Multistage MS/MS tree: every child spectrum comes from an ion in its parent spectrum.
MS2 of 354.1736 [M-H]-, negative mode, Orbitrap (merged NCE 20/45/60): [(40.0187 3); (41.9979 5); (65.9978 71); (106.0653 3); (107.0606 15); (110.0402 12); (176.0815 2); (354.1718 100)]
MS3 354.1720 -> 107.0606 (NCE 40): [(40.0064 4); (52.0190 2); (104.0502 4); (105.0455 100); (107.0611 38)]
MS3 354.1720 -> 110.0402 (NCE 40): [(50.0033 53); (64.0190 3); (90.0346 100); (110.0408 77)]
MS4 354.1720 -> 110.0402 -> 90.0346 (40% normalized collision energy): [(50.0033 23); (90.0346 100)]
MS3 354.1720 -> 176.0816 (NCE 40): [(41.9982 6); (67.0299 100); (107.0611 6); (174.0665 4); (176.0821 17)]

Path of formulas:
C19H21FN5O- -(C13H14FN3O)-> C6H7N2-
C19H21FN5O- -(C13H16N4O)-> C6H5FN- -(FH)-> C6H4N-
C19H21FN5O- -(C10H11FN2)-> C9H10N3O-
Formula: C19H22FN5O
Smiles: N#CC1C(=O)NC(N2CCN(c3ccccc3F)CC2)=NC12CCCC2
